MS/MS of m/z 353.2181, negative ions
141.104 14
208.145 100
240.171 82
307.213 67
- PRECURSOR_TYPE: [M+HCOO]-
- What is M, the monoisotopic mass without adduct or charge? 308.2212
- Possible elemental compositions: C16H28N4O2 (-4.3 ppm), C13H29FN4O3 (-8.0 ppm), C19H32OS (+8.1 ppm); 12 CHNOPSFCl formulas within 10 ppm
- So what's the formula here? C16H28N4O2
- Neutral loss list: CH2O2 (formic acid from the adduct) to 307.213
- Structure, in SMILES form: CC(C)CNC(=O)N1CCCC(CC(=O)NCC(C)C#N)C1
- MS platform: Bruker timsTOF Pro 2
- Energy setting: 20 eV
- Collision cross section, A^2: 186.3
